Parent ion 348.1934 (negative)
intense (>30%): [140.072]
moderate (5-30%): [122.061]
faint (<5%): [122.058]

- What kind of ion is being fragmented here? [M-H]-
- Which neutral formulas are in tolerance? C18H27N3O4 (+1.5 ppm), C16H32NO5P (-3.2 ppm), C19H28FN3S (+5.4 ppm), C18H30ClF2NO (+6.5 ppm); 28 CHNOPSFCl formulas within 10 ppm
- State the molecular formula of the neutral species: C18H27N3O4
- Assigned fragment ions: 140.072 C7H10NO2-; 122.061 C7H8NO-
- Enter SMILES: O=C(O)C1CC2CCC1N2C(=O)C1CCN(C(=O)N2CCCC2)CC1
- MS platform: Bruker timsTOF Pro 2
- CE: 60 eV
- Collision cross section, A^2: 193.6
